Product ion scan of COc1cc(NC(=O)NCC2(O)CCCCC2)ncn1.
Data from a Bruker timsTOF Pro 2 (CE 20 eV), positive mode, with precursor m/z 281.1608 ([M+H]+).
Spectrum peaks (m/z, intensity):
169.0725; I=100 <C6H9N4O2+>
263.1509; I=85 <C13H19N4O2+>
152.0462; I=31 <C6H6N3O2+>
126.0672; I=27 <C5H8N3O+>
112.1130; I=14 <C7H14N+>
95.0865; I=13 <C7H11+>
281.1617; I=7 <C13H21N4O3+>
130.1235; I=3 <C7H16NO+>
Collision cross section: 166.7
